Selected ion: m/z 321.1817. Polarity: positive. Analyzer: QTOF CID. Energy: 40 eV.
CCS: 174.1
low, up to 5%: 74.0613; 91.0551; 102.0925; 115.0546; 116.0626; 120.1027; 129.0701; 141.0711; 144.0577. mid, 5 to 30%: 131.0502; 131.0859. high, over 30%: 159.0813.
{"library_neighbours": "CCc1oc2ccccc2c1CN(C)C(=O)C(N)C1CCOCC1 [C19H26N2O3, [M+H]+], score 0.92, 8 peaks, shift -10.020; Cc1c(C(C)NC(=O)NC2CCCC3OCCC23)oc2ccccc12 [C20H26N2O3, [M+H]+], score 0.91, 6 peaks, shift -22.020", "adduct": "[M+H]+", "candidate_formulas": "C18H20N6 (-1.6 ppm), C17H24N2O4 (+2.5 ppm), C15H29O5P (-2.6 ppm), C15H21FN6O (-5.2 ppm), C18H25FN2S (+6.8 ppm); 26 CHNOPSFCl formulas within 10 ppm", "formula": "C17H24N2O4", "precursor_ion": "C17H25N2O4+", "fragments": "159.0813 C11H11O+; 144.0577 C10H8O+; 131.0859 C10H11+; 131.0502 C9H7O+; 91.0551 C7H7+", "name": "3-(1-hydroxy-4-methoxybutan-2-yl)-1-[(1S)-1-(3-methyl-1-benzofuran-2-yl)ethyl]urea", "smiles": "COCCC(CO)NC(=O)NC(C)c1oc2ccccc2c1C"}
